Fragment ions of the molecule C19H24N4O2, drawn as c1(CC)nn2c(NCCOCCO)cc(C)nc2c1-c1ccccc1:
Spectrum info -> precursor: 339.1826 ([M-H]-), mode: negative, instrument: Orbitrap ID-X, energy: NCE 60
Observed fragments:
# above 30% of base peak
251.1313 [C15H15N4-]	250.1353 [C16H16N3-]	59.0136 [C2H3O2-]
